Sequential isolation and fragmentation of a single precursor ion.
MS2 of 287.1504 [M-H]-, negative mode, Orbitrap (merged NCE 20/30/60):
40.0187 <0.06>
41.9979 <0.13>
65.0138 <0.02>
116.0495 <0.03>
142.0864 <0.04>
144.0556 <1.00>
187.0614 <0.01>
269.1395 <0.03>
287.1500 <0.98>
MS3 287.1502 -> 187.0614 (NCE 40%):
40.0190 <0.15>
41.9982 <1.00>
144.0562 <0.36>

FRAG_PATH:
C15H19N4O2- -(C6H12O)-> C9H7N4O-
{"formula": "C15H20N4O2", "smiles": "CCC(C)C(CO)NC(=O)c1cc(-c2ccccn2)n[nH]1"}
